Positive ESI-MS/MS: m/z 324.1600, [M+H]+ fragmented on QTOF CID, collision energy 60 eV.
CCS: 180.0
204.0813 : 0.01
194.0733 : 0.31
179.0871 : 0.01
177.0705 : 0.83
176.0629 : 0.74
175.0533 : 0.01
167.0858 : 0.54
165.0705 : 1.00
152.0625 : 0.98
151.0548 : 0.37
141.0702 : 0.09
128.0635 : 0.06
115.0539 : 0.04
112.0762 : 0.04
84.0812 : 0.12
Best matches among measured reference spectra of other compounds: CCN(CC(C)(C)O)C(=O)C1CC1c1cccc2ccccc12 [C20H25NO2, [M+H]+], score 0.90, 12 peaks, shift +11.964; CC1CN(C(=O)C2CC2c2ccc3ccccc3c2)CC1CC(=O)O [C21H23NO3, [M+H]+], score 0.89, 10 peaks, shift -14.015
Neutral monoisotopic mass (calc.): 323.1521
Possible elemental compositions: C17H22FNO4 (-1.7 ppm), C20H21NO3 (+1.8 ppm), C12H22F5NO3 (+2.3 ppm), C10H19F6N5 (-5.4 ppm), C12H26ClN5OS (-6.0 ppm); 32 CHNOPSFCl formulas within 10 ppm
Chemical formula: C20H21NO3
Structural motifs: carboxylic acid; amide; benzene ring; piperidine
Propose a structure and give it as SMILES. O=C(O)C1CCCN(C(=O)C2CC2c2ccc3ccccc3c2)C1
